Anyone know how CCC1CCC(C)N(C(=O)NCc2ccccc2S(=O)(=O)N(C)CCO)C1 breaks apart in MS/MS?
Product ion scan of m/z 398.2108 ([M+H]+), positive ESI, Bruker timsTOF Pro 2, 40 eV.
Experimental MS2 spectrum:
69.070 303 C5H9+
83.049 53 C5H7O+
98.097 73 C6H12N+
111.117 70 C8H15+
126.128 241 C8H16N+
128.144 94 C8H18N+
154.123 999 C9H16NO+
323.142 64 C16H23N2O3S+
Ion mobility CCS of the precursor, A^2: 193.1
